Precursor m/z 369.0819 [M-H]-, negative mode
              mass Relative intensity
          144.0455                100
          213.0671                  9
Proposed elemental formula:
C20H16ClFN2O2
Which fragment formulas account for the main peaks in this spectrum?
213.0671 C12H9N2O2-, 144.0455 C9H6NO-
IHD?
13
Output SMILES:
O=C(NC1CC(c2ccc(F)c(Cl)c2)C1)c1cc2ccccc2c(=O)[nH]1
Instrument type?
Bruker timsTOF Pro 2
CE:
40 eV
Collision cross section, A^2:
197.1
